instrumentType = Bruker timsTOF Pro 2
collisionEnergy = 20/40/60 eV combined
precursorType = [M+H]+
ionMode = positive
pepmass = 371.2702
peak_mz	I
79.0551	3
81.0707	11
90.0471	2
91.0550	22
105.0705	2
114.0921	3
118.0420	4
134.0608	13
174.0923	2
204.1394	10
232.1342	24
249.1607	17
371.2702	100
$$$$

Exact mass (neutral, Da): 370.2620
Give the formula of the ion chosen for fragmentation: C23H35N2O2+
Formula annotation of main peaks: 249.1607 C14H21N2O2+, 232.1342 C14H18NO2+, 91.0550 C7H7+
What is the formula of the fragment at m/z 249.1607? C14H21N2O2+
Anyone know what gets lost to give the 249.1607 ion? C9H14
Characteristic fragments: 91.0550 = benzyl/tropylium
Neutral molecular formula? C23H34N2O2
Total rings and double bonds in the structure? 8
Which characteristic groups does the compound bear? amide; secondary amine; benzene ring; morpholine
In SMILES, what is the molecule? CC1CN(C(=O)c2ccc(CNC3CCCCC3C3CC3)cc2)CC(C)O1
